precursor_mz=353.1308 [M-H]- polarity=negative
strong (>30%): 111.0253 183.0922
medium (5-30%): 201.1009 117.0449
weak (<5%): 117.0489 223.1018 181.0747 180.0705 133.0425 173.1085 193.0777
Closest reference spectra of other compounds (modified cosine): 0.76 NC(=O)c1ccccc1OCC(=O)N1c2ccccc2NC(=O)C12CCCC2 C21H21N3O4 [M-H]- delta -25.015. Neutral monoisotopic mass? 354.1380. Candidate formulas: C20H19FN2O3 (+0.3 ppm), C18H21F3N2S (+0.9 ppm), C17H23ClF4O (+2.0 ppm), C12H24ClFN6OS (-6.8 ppm); 75 CHNOPSFCl formulas within 10 ppm. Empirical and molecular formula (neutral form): C20H19FN2O3. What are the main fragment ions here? 223.1018 C12H14FNO2-; 183.0922 C12H11N2-; 117.0449 C7H5N2-; 111.0253 C6H4FO-. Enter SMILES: O=C(COc1ccccc1F)N1c2ccccc2NC(=O)C12CCCC2. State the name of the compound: 1'-[2-(2-fluorophenoxy)acetyl]-3',4'-dihydro-1'H-spiro[cyclopentane-1,2'-quinoxalin]-3'-one. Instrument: Bruker timsTOF Pro 2. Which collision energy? 40 eV. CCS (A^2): 180.3.
